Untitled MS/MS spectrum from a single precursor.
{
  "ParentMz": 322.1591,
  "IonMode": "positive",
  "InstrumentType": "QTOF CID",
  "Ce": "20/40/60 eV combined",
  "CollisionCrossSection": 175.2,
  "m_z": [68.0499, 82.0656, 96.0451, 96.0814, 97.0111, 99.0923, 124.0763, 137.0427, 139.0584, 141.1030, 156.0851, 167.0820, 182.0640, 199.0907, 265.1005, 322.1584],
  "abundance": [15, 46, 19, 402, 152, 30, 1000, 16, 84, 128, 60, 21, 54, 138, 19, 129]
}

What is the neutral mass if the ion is [M+H]+? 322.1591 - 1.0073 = 321.1518 Da.
34 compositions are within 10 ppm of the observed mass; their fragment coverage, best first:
C16H23N3O2S +2.3 ppm, 100%
C9H20FN9OS +7.1 ppm, 100%
C13H24FN3O3S -1.3 ppm, 99%
C13H27N3O2S2 -8.2 ppm, 95%
Result: C16H23N3O2S (+2.3 ppm, RDBE 7). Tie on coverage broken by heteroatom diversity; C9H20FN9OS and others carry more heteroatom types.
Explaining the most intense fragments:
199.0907 C9H15N2OS+, loss of C7H9NO
182.0640 C9H12NOS+, loss of C7H12N2O
156.0851 C8H14NS+, loss of C8H10N2O2
141.1030 C7H13N2O+, loss of C9H11NOS
139.0584 C8H11S+, loss of C8H13N3O2
124.0763 C7H10NO+, loss of C9H14N2OS
97.0111 C5H5S+, loss of C11H19N3O2
96.0814 C6H10N+, loss of C10H14N2O2S
82.0656 C5H8N+, loss of C11H16N2O2S
Possible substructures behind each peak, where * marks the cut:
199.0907 *NC(=O)NCC(C)Cc1cccs1
182.0640 *C(=O)NCC(C)Cc1cccs1
156.0851 *NCC(C)Cc1cccs1
141.1030 *NC1CC(=O)N(C2CC2)C1
The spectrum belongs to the C16H23N3O2S compound CC(CNC(=O)NC1CC(=O)N(C2CC2)C1)Cc1cccs1.
